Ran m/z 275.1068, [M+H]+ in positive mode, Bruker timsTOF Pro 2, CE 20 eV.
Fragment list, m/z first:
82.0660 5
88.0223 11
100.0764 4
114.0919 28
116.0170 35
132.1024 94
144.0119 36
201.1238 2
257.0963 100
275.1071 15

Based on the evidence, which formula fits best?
C11H18N2O4S
Molecular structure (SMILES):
COC1CC(CO)N(C(=O)CN2CSCC2=O)C1
